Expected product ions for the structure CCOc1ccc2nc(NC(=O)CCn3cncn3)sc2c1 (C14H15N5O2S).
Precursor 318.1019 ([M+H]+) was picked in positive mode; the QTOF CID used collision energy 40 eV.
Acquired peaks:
  70.0402  3 "C2H4N3+"
  124.0503  3 "C5H6N3O+"
  166.0204  2
  167.0280  21 "C7H7N2OS+"
  179.0279  9 "C8H7N2OS+"
  193.0070  6 "C8H5N2O2S+"
  195.0594  100 "C9H11N2OS+"
  197.0568  7
  207.0594  28 "C10H11N2OS+"
  221.0379  8 "C10H9N2O2S+"
  231.0592  8 "C12H11N2OS+"
  249.0701  6 "C12H13N2O2S+"
Ion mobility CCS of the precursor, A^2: 174.3
